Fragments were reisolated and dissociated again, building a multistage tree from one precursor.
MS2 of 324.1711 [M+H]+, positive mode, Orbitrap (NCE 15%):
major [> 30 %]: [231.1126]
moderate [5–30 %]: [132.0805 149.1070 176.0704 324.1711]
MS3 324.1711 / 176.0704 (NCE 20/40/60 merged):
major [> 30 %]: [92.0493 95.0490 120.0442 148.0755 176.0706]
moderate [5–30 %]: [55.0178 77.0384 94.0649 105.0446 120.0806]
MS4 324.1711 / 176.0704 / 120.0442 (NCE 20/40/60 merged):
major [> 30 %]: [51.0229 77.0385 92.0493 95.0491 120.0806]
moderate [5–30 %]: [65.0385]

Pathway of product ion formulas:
C19H22N3O2+, minus C9H12N2 gives C10H10NO2+, minus C3H4O gives C7H6NO+
- Formula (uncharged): C19H21N3O2
- Write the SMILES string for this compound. CC(=NNC(=O)CCC(=O)Nc1ccccc1)c1ccc(C)cc1
